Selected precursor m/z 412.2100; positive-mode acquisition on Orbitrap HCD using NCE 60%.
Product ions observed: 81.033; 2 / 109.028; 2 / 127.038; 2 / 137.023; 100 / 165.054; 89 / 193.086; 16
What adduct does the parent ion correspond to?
[M+H]+
Determine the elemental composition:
C20H25N7O3
Structure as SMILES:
CCOc1ccc(C(=O)N2CCN(c3ncnc4c3nnn4C)CC2)cc1OCC
